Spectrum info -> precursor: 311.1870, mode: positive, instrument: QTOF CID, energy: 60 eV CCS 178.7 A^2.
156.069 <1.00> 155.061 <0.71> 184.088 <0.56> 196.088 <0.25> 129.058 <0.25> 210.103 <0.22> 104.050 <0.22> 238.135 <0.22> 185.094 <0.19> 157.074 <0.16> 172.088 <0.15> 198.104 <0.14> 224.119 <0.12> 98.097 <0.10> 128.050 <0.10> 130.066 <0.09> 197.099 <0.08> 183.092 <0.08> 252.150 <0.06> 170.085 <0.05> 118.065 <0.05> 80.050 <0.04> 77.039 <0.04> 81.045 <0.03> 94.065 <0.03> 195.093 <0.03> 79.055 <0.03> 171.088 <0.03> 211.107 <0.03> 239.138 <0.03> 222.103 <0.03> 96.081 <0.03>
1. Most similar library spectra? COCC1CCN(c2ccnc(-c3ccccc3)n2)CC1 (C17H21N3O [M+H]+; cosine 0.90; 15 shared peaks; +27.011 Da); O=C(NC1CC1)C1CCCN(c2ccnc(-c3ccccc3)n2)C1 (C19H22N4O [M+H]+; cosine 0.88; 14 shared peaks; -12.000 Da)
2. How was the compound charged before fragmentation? [M+H]+
3. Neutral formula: C18H22N4O
4. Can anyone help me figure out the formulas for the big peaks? 184.088 C11H10N3+, 156.069 C10H8N2+, 155.061 C10H7N2+
5. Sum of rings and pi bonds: 10
6. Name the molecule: N-{[1-(2-phenylpyrimidin-4-yl)piperidin-4-yl]methyl}acetamide
7. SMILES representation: c1cccc(-c2nccc(N3CCC(CNC(C)=O)CC3)n2)c1
